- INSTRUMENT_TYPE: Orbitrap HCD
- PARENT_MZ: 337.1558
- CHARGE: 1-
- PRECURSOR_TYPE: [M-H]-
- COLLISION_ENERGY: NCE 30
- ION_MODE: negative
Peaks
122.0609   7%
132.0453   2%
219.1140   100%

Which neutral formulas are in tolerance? C20H22N2O3 (+0.1 ppm), C17H26ClF3O (+1.9 ppm), C13H28ClN4O2P (-2.3 ppm), C15H23ClN6O (+2.6 ppm), C14H23N6O2P (+3.2 ppm); 22 CHNOPSFCl formulas within 5 ppm. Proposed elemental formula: C20H22N2O3. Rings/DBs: 11. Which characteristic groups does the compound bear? amide; phenol; benzene ring; pyrrolidine. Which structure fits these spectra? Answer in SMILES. Cc1ccc(NC(=O)C2CCCN2C(=O)Cc2ccccc2)c(O)c1.
